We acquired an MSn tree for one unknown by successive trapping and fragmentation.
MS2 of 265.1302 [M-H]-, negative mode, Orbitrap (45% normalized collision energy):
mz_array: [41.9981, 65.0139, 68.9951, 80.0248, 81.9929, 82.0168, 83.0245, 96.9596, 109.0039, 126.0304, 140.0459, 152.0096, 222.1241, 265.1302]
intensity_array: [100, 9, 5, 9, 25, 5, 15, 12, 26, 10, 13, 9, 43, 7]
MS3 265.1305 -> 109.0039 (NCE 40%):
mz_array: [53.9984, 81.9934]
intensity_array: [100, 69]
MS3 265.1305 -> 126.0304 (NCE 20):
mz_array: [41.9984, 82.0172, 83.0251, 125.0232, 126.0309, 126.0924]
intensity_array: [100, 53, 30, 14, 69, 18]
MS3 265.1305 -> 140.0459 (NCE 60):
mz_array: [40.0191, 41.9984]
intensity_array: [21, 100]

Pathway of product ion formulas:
C12H17N4O3- -(C8H16N2O)-> C4HN2O2-
C12H17N4O3- -(C8H13NO)-> C4H4N3O2-
C12H17N4O3- -(C7H11NO)-> C5H6N3O2-
Q: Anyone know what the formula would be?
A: C12H18N4O3
Q: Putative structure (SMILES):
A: CN(C(=O)c1[nH]c(=O)[nH]c(=O)c1N)C1CCCCC1
